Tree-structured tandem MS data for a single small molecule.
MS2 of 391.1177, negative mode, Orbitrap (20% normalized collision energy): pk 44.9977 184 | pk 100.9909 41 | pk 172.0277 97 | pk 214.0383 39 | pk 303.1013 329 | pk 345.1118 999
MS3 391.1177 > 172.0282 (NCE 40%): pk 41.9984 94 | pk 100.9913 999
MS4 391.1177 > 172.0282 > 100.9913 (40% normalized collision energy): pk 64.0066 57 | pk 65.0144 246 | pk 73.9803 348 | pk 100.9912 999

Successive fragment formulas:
C18H20ClN4O4- -(C12H13NO3)-> C6H7ClN3O- -(C3H5NO)-> C3H2ClN2-
adduct	[M+HCOO]-
formula	C17H19ClN4O2
smiles	c1ccc2c(c1)C(NC(=O)CCn1cc(Cl)cn1)CCN2C(C)=O
